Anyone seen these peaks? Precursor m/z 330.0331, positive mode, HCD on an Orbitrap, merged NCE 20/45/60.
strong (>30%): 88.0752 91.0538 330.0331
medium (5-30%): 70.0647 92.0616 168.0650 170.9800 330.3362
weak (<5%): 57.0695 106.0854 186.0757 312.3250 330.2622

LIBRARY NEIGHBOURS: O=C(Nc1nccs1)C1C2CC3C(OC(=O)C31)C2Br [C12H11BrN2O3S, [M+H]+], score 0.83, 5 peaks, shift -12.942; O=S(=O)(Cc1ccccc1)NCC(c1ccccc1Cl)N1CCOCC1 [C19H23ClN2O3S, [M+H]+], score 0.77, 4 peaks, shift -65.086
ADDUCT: [M+H]+
FORMULA: C13H16BrNO4
DIAGNOSTIC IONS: 57.0695 = butyl cation
SMILES: O=C1OC2C(Br)C3CC2C1C3C(=O)N1CCOCC1
